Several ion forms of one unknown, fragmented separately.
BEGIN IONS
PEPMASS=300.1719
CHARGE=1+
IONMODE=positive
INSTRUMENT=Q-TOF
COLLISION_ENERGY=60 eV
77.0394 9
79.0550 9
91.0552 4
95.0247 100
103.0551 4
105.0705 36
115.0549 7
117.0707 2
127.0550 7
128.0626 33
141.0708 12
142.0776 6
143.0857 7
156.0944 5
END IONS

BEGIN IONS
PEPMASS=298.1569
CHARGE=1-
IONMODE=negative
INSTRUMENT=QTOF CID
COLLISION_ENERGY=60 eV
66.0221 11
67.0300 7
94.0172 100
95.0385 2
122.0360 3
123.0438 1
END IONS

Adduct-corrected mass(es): 299.1646 from 300.1719 as [M+H]+; 299.1642 from 298.1569 as [M-H]-.
1. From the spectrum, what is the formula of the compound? C17H21N3O2
2. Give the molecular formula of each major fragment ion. from the [M-H]- precursor, 94.0172 C4H2N2O-; 67.0300 C3H3N2-; 66.0221 C3H2N2-
3. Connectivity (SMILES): C(=O)(NCC1(c2ccccc2C)CCOCC1)c1cn[nH]c1
4. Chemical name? N-{[4-(2-methylphenyl)oxan-4-yl]methyl}-1H-pyrazole-4-carboxamide
